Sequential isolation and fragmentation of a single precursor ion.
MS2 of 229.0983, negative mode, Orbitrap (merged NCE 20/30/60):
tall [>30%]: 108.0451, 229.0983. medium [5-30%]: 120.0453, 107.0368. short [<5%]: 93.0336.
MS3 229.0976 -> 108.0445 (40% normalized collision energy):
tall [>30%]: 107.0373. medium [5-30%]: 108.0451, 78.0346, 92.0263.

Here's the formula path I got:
C13H13N2O2- -(C7H7NO)-> C6H6NO-
How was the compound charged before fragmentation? [M-H]-
Chemical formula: C13H14N2O2
Which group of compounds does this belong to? Benzenoids > Benzene and substituted derivatives > Diphenylmethanes
Tentative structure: Nc1ccc(O)c(Cc2cc(N)ccc2O)c1
Name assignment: 2,2'-Methylenebis(4-aminophenol)
